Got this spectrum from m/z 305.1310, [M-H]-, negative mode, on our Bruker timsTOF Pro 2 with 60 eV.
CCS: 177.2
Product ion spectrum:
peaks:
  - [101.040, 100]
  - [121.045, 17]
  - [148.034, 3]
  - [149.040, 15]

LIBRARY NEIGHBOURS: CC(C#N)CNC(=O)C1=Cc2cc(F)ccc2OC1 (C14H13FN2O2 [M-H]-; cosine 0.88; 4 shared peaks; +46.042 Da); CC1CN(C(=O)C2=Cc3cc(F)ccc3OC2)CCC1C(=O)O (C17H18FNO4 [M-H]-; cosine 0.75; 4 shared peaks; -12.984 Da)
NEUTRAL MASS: 306.1380
FORMULA: C16H19FN2O3
GROUPS: amide; tertiary amine; benzene ring; morpholine; aryl fluoride
SMILES: O=C(NCCN1CCOCC1)C1=Cc2cc(F)ccc2OC1
NAME: 6-fluoro-N-[2-(morpholin-4-yl)ethyl]-2H-chromene-3-carboxamide
